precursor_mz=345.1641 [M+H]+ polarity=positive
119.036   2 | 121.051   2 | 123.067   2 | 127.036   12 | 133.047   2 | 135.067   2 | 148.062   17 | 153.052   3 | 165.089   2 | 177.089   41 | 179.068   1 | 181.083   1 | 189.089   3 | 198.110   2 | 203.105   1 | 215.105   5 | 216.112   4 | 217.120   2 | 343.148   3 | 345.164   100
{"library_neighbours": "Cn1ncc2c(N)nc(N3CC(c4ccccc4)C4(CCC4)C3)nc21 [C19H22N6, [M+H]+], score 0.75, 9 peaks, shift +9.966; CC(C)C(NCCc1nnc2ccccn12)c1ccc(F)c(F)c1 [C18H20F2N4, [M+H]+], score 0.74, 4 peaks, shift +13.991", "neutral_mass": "344.1561", "formula": "C17H18F2N6", "precursor_ion": "C17H19F2N6+", "fragments": "216.112 C10H12N6+; 215.105 C10H11N6+; 189.089 C8H9N6+; 177.089 C7H9N6+; 148.062 C6H6N5+; 127.036 C7H5F2+", "smiles": "C1CC(Cc2ccc(F)c(F)c2)CN1c1nc(N)c2cnn(C)c2n1", "instrument": "Bruker timsTOF Pro 2", "collision_energy": "stepped 20/40/60 eV", "ccs": "177.7"}
